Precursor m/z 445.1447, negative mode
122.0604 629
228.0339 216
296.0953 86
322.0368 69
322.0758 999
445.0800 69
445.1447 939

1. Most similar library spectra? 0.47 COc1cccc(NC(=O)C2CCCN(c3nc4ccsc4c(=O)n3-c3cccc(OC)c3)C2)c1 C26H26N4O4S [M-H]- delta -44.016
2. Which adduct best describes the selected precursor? [M-H]-
3. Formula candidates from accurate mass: C10H24ClF5N10S (+1.1 ppm), C23H22N6O2S (-1.2 ppm), C11H25F2N10O3PS (-4.0 ppm), C21H29Cl2FN2O3 (-4.4 ppm); 128 CHNOPSFCl formulas within 5 ppm
4. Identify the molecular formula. C23H22N6O2S
5. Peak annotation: 322.0758 C16H12N5OS-, 228.0339 C10H6N5S-
6. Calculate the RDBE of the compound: 16
7. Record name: N-(3-METHOXYPHENYL)-1-[5-(PYRIMIDIN-5-YL)-[1,3]THIAZOLO[5,4-B]PYRIDIN-2-YL]PIPERIDINE-4-CARBOXAMIDE
8. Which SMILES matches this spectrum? COc1cccc(NC(=O)C2CCN(c3nc4ccc(-c5cncnc5)nc4s3)CC2)c1
9. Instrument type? Orbitrap ID-X
10. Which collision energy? 20% (normalized)
